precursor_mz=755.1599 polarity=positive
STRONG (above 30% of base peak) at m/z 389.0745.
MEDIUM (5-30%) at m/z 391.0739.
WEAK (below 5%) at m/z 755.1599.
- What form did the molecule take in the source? [2M+Na]+
- Formula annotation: C17H16F2N2O3S
- Instrument: Bruker timsTOF Pro 2
- Energy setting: 20/40/60 eV combined
- Collision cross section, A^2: 241.5
